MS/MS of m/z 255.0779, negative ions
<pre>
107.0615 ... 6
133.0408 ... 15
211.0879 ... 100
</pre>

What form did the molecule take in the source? [M-H]-. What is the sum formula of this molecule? C14H12N2O3. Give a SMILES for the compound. Cc1ccnc(NC(=O)c2ccccc2C(=O)O)c1. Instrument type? Bruker timsTOF Pro 2. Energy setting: stepped 20/40/60 eV.
